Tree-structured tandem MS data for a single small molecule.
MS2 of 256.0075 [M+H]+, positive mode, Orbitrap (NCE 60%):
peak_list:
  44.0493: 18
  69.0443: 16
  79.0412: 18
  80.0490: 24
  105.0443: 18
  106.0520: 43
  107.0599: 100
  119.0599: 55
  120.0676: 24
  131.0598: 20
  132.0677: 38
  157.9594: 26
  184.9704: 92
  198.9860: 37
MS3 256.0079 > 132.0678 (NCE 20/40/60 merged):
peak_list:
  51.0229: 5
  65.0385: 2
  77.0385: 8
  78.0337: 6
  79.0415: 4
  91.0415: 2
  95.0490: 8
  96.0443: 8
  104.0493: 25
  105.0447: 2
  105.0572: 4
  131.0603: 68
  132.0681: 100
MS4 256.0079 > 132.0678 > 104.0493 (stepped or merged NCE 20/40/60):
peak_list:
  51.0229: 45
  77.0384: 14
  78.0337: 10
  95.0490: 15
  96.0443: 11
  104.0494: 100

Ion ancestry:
C9H11BrN3O+ -(CH3BrNO)-> C8H8N2+ -(CH2N)-> C7H6N+
From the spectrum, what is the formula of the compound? C9H10BrN3O. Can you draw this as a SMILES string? O=C1CN(c2cncc(Br)c2)CCN1.
